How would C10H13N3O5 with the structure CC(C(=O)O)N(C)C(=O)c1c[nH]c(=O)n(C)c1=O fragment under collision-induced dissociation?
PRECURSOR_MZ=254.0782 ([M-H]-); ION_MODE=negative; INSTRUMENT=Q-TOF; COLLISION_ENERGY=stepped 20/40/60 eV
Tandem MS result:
> 30 %: 182.057 / 102.057 / 125.036 | 5–30 %: 254.080 / 210.088
CCS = 152.9
